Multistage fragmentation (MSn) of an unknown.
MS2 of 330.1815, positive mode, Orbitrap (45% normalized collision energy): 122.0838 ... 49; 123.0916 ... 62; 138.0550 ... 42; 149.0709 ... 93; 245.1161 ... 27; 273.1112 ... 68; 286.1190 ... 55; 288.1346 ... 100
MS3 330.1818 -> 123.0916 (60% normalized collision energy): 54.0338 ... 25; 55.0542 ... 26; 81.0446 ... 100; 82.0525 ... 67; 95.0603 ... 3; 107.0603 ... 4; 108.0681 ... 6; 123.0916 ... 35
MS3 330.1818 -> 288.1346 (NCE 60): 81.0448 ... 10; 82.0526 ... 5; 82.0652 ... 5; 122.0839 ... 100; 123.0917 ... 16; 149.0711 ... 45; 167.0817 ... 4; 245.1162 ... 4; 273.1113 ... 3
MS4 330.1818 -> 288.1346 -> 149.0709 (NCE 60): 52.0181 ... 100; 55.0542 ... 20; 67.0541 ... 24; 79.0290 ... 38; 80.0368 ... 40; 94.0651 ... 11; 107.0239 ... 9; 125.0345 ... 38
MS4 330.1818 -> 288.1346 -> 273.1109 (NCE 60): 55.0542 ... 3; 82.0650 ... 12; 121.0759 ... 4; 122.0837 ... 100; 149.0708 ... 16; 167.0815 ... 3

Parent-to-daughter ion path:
C18H24N3O3+ -(C11H13NO3)-> C7H11N2+
C18H24N3O3+ -(C3H6)-> C15H18N3O3+ -(C7H9NO2)-> C8H9N2O+
C18H24N3O3+ -(C3H6)-> C15H18N3O3+ -(CH3)-> C14H15N3O3+
Question: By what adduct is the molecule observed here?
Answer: [M+H]+
Question: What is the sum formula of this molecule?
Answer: C18H23N3O3
Question: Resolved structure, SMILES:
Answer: COc1ccc(NC(=O)c2cnc3n2CCCC3)cc1OC(C)C
